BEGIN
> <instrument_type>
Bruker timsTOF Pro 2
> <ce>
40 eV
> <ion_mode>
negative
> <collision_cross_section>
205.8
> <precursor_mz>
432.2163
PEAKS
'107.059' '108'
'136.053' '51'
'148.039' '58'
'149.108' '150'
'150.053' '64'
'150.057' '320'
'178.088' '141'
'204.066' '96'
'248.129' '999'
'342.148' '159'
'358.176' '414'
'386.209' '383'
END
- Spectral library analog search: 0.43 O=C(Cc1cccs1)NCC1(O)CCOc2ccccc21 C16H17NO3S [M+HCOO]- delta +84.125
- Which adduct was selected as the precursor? [M+HCOO]-
- Formula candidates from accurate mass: C19H26FN7O (-0.5 ppm), C17H35ClFNO5 (-1.8 ppm), C21H29N3O4 (+5.9 ppm); 57 CHNOPSFCl formulas within 10 ppm
- Identify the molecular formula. C21H29N3O4
- Write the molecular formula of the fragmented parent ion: C22H30N3O6-
- Groups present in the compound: amide; methoxy; benzene ring; pyrazole
- Compound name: (2S,3S)-N-[(4-ethoxy-3-methoxyphenyl)methyl]-2-[1-(propan-2-yl)-1H-pyrazol-5-yl]oxolane-3-carboxamide
- Resolved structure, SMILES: CCOc1ccc(CNC(=O)C2CCOC2c2ccnn2C(C)C)cc1OC
